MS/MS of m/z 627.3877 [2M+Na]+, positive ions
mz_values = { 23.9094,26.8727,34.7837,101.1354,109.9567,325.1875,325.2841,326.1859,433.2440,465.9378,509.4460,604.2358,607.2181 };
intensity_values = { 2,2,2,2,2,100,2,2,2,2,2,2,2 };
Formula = C18H26N2O2
Name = N-{1-[(2,2-dimethyl-2,3-dihydro-1-benzofuran-5-yl)methyl]piperidin-3-yl}acetamide
Smiles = CC(=O)NC1CCCN(Cc2ccc3c(c2)CC(C)(C)O3)C1
Instrument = Bruker timsTOF Pro 2
Collision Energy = stepped 20/40/60 eV
Ccs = 243.2
